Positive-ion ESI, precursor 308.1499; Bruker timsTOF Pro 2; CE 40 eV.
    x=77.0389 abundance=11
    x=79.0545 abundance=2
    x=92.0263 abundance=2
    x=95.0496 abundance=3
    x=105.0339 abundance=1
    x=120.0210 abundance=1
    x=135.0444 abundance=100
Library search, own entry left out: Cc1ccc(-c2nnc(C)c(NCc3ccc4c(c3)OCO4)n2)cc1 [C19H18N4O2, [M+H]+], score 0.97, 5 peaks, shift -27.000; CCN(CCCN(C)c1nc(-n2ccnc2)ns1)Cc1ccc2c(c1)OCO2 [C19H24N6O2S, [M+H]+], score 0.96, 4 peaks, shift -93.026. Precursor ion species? [M+H]+. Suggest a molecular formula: C16H21NO5. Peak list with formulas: 135.0444 C8H7O2+, 95.0496 C6H7O+, 77.0389 C6H5+. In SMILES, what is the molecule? COc1ccccc1C(=O)NCC(C(=O)O)C1CCOCC1.
